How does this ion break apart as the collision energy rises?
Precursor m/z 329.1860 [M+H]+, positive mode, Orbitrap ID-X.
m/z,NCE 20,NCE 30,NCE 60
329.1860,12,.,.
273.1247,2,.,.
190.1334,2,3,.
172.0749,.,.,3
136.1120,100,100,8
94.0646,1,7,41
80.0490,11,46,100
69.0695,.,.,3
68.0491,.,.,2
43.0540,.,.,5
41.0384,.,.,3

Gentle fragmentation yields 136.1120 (C9H14N+) as the main ion, while stronger fragmentation makes 80.0490 (C5H6N+) the main ion.
Q: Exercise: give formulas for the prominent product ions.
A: 136.1120 C9H14N+; 94.0646 C6H8N+; 80.0490 C5H6N+
Q: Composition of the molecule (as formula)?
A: C19H24N2O3
Q: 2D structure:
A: CC(C)CC(C(=O)Nc1ccc2c(c1)OCCCO2)n1cccc1
